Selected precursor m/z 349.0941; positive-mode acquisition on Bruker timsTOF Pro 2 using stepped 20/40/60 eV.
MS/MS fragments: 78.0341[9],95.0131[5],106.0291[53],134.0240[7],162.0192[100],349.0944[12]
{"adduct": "[M+H]+", "precursor_ion": "C18H13N4O4+", "formula": "C18H12N4O4", "smiles": "O=C(Nc1ccc(Oc2ncccn2)cc1)c1ncoc1-c1ccco1"}
